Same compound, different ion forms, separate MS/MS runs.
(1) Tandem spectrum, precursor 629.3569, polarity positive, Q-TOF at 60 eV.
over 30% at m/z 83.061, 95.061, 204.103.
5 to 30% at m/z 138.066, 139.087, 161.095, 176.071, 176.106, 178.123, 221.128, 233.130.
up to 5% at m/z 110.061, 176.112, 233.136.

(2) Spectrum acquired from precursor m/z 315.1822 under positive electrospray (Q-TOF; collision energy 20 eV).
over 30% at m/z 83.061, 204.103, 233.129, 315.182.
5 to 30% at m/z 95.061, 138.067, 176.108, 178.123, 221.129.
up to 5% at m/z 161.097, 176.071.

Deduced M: 314.1748 from 629.3569 as [2M+H]+; 314.1749 from 315.1822 as [M+H]+.
Formula	C17H22N4O2
Fragments	from the [2M+H]+ precursor, 204.103 C12H14NO2+, 176.106 C11H14NO+, 138.066 C6H8N3O+, 95.061 C5H7N2+, 83.061 C4H7N2+
Smiles	n1[nH]cc(CNC(=O)N2CCC(c3ccc(O)cc3)CC2)c1C
Name	4-(4-hydroxyphenyl)-N-[(3-methyl-1H-pyrazol-4-yl)methyl]piperidine-1-carboxamide
